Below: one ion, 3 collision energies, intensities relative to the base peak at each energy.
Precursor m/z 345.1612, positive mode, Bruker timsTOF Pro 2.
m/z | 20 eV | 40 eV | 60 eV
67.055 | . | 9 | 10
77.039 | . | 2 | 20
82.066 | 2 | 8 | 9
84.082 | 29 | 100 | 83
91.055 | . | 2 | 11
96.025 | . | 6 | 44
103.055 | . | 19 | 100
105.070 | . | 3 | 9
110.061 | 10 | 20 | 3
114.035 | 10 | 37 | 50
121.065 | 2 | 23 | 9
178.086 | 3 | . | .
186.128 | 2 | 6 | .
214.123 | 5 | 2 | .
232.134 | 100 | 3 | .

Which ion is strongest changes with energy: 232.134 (C14H18NO2+) at the low end, 103.055 (C8H7+) at the high end.
Adduct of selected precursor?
[M+H-2H2O]+
Which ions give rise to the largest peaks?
232.134 C14H18NO2+; 121.065 C8H9O+; 114.035 C8H4N+; 110.061 C6H8NO+; 103.055 C8H7+; 91.055 C7H7+; 84.082 C5H10N+; 77.039 C6H5+
Top-ranked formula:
C22H24N2O4
SMILES:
O=C(O)c1ccc(CCC(=O)N2CCCN(C(=O)c3ccccc3)CC2)cc1
